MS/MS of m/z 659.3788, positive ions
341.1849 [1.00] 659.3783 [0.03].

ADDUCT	[2M+Na]+
NEUTRAL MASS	318.1943
FORMULA	C18H26N2O3
PRECURSOR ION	C36H52N4NaO6+
RDBE	7
INSTRUMENT	Bruker timsTOF Pro 2
COLLISION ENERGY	stepped 20/40/60 eV
CCS	273.7
